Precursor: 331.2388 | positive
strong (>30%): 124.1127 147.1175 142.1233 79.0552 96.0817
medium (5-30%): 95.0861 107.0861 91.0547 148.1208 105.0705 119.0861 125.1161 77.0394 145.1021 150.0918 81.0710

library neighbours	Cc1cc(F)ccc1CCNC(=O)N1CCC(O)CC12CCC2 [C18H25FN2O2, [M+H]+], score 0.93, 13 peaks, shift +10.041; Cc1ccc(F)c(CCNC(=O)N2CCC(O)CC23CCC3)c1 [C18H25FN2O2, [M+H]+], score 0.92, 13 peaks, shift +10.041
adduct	[M+H]+
candidate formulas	C20H30N2O2 (+2.4 ppm), C19H35ClO2 (-3.1 ppm), C18H29F3N2 (+9.8 ppm); 14 CHNOPSFCl formulas within 10 ppm
formula	C20H30N2O2
fragments	147.1175 C11H15+, 142.1233 C8H16NO+, 124.1127 C8H14N+, 96.0817 C6H10N+, 79.0552 C6H7+
diagnostic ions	91.0547 = benzyl/tropylium, 77.0394 = phenyl
smiles	Cc1cc(C)c(CCNC(=O)N2CCC(O)CC23CCC3)c(C)c1
instrument	Bruker timsTOF Pro 2
collision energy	40 eV
ccs	177.7
